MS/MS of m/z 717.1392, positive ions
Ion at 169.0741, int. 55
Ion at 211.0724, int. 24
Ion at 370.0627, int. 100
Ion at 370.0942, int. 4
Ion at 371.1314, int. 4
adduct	[2M+Na]+
neutral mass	347.0740
formula	C16H14FN3O3S
fragments	169.0741 C9H10N2Na+
smiles	O=S(=O)(Nc1nnc(CCc2ccccc2)o1)c1ccccc1F
instrument	Bruker timsTOF Pro 2
collision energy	60 eV
ccs	251.5
